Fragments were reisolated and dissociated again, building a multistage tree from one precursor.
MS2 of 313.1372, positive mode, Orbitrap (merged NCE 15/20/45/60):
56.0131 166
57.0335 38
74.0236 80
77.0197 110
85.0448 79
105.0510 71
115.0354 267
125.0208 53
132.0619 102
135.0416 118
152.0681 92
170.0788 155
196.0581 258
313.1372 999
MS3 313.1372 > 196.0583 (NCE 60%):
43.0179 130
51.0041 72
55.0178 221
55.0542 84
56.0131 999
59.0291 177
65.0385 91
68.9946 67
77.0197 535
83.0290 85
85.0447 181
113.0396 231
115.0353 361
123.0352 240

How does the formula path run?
C12H20F3N2O4+ -(C5H11NO2)-> C7H9F3NO2+
{"adduct": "[M+H]+", "formula": "C12H19F3N2O4", "smiles": "O=C(NCC1COCCO1)N1CCC(O)(C(F)(F)F)CC1"}
